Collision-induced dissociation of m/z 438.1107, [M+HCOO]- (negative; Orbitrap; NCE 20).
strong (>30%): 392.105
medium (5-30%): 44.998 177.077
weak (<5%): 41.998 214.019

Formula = C18H21Cl2N5O
Groups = urea; benzene ring; pyrrolidine; aryl chloride
Smiles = Cc1nc2n(n1)CC(NC(=O)N1CCCC1c1ccc(Cl)c(Cl)c1)CC2
